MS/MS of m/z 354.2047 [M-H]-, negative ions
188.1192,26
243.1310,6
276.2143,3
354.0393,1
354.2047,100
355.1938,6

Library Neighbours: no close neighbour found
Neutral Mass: 355.2121
Formula: C18H25N7O
Precursor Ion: C18H24N7O-
Smiles: CCn1nc(C)c(C(=O)N2CC(c3nc(C4CC4)n[nH]3)C(C3CC3)C2)n1
Instrument: Bruker timsTOF Pro 2
Collision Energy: stepped 20/40/60 eV
Ccs: 206.1
